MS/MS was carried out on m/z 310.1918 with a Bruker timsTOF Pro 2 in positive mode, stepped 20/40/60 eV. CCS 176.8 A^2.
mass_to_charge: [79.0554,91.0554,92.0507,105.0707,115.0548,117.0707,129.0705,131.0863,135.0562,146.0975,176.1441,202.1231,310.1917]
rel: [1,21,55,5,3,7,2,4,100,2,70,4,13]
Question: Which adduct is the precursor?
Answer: [M+H]+
Question: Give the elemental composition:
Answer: C19H23N3O
Question: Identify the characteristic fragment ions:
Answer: 91.0554 = benzyl/tropylium
Question: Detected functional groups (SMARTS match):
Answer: urea; benzene ring; pyridine
Question: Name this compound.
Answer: 4-phenyl-N-[(pyridin-2-yl)methyl]azepane-1-carboxamide
Question: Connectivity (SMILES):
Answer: O=C(NCc1ccccn1)N1CCCC(c2ccccc2)CC1
